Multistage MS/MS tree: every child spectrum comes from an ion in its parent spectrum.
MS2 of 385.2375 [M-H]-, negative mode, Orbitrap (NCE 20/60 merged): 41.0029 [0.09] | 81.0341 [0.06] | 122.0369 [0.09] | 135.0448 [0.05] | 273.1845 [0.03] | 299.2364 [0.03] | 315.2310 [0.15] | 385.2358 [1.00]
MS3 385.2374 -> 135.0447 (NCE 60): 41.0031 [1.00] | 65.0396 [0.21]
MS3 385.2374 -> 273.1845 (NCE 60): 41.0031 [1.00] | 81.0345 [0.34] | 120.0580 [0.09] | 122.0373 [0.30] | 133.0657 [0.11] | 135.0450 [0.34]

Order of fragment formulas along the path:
C24H33O4- -(C16H26O2)-> C8H7O2-
Formula: C24H34O4
Smiles: Oc1cc(O)cc(CCCCCCCCCCCCc2cc(O)cc(O)c2)c1
